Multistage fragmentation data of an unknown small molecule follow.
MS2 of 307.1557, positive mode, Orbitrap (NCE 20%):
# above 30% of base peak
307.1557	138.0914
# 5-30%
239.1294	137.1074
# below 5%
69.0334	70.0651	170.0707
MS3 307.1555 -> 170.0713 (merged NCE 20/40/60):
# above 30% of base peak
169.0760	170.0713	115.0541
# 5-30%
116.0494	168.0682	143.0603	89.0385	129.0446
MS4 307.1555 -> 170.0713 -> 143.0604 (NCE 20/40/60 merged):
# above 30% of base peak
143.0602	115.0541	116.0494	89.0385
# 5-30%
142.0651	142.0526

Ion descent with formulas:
C18H19N4O+ -(C8H11NO)-> C10H8N3+ -(CHN)-> C9H7N2+
Adduct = [M+H]+
Formula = C18H18N4O
Smiles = N#Cc1cnc2ccccc2c1N1CCN(C(=O)C2CC2)CC1
